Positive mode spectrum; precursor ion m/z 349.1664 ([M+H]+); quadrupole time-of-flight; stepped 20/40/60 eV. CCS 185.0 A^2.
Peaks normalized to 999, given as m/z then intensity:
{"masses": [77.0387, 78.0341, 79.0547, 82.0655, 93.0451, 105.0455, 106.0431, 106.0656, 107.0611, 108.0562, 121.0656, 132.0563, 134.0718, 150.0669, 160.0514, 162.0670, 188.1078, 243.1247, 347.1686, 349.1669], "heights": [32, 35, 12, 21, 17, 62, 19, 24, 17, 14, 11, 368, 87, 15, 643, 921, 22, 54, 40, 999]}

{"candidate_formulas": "C20H20N4O2 (+1.4 ppm), C17H24ClF3N2 (+3.2 ppm), C11H27Cl2FN6O (-4.7 ppm), C10H26FN4O6P (+5.0 ppm); 62 CHNOPSFCl formulas within 10 ppm", "formula": "C20H20N4O2", "fragments": "162.0670 C8H8N3O+, 160.0514 C8H6N3O+, 132.0563 C7H6N3+", "groups": "amide; benzene ring; pyridine; pyrrolidine; pyrazole", "smiles": "Cc1[nH]nc2ncc(C(=O)N3CCC4(CCc5ccccc5O4)C3)cc12"}
